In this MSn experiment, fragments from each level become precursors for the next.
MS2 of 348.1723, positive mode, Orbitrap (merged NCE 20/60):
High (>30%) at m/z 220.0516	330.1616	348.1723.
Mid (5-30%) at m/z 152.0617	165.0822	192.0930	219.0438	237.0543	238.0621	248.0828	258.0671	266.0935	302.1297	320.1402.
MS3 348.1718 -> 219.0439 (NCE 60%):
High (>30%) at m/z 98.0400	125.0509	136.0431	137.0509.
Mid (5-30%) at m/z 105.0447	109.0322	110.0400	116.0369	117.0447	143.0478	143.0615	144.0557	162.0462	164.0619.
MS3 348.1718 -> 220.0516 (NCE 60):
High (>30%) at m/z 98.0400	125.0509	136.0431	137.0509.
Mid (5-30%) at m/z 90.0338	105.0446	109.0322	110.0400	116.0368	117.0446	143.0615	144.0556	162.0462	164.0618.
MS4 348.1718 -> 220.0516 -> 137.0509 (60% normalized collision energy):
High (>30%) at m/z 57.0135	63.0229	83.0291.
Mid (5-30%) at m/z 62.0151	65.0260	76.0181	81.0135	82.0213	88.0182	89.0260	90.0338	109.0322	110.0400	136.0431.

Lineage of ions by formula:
C18H23FN3O3+ -(C8H16O)-> C10H7FN3O2+
1. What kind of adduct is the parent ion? [M+H]+
2. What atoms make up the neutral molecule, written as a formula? C18H22FN3O3
3. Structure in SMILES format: O=C(O)c1cn(CC)c2cc(NC3CCCCC3)c(F)c(N)c2c1=O
